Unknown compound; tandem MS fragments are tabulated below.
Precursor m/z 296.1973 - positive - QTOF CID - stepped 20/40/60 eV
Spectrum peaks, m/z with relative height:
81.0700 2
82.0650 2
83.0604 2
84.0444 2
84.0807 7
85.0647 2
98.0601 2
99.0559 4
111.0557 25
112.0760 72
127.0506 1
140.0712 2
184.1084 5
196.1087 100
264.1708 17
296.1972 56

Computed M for [M+H]+: 296.1973 - 1.0073 = 295.1900
14 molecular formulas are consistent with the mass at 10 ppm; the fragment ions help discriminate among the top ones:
C8H25N9OS -0.9 ppm, 89%
C15H25N3O3 +1.5 ppm, 100%
C13H24F3N3O +9.7 ppm, 88%
Preferred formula C15H25N3O3 -- +1.5 ppm, RDBE 5, strongest fragment support.
Sub-formulas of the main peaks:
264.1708 C14H22N3O2+, loss of methanol (CH4O)
196.1087 C9H14N3O2+, loss of C6H12O
112.0760 C6H10NO+, loss of C9H16N2O2
111.0557 C5H7N2O+, loss of C10H19NO2
84.0807 C5H10N+, loss of C10H16N2O3
Assigned: (2R,6R)-4-[2-(1-methoxycyclobutyl)ethyl]-2-methyl-6-(5-methyl-1,3,4-oxadiazol-2-yl)morpholine / C15H25N3O3 / COC1(CCN2CC(C)OC(c3nnc(C)o3)C2)CCC1
